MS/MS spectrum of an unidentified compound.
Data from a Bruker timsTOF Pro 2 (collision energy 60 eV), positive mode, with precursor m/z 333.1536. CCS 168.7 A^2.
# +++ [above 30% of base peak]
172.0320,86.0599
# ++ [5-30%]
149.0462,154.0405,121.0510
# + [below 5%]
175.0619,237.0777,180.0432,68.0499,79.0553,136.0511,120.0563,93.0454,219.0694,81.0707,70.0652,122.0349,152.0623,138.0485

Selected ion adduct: [M+H]+
Provide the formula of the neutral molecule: C14H19F3N4O2
What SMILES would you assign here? FC(F)(F)c1nn(C)cc1NC(=O)N1CCOCC1CC1CC1
